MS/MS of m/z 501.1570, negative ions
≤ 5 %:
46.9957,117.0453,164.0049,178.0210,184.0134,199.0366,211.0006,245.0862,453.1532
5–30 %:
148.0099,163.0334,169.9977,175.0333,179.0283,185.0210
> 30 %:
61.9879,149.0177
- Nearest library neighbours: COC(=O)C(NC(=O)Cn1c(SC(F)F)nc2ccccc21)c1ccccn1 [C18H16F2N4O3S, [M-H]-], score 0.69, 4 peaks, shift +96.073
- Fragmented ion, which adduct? [M-H]-
- State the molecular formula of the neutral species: C23H30N6OS3
- Tentative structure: CSc1cc(C)nc(SC)c1NC(=O)CN1CCN(CCSc2nc3ccccc3[nH]2)CC1
- Which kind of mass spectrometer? Orbitrap ID-X
- Collision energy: NCE 45%
